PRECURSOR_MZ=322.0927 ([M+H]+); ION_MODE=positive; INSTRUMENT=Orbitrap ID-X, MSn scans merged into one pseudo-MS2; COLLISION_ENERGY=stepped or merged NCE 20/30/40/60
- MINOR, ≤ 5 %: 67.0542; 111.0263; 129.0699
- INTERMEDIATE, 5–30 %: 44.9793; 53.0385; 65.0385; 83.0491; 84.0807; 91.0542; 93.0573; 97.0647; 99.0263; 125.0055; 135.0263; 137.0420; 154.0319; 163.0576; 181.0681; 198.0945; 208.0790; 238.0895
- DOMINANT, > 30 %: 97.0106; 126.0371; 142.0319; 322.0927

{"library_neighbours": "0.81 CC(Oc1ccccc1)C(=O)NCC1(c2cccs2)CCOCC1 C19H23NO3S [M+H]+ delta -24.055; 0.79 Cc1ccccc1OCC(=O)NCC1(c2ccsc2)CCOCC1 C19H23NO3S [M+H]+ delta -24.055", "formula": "C16H19NO2S2", "smiles": "O=C(Cc1cccs1)NCC1(c2cccs2)CCOCC1"}
